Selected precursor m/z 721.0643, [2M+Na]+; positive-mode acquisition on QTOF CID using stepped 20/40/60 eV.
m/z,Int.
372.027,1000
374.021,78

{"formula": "C12H13F2N3O3S2"}
